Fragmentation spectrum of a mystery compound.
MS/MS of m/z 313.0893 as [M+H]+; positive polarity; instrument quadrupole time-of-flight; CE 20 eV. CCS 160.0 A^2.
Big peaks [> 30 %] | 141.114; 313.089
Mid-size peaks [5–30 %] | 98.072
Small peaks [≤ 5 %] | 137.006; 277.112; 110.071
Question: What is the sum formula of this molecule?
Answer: C13H17ClN4OS
Question: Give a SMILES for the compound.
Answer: Cc1nnc(CN(C)C(=O)CCc2ccc(Cl)s2)n1C
Question: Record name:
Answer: 3-(5-chlorothiophen-2-yl)-N-[(4,5-dimethyl-4H-1,2,4-triazol-3-yl)methyl]-N-methylpropanamide
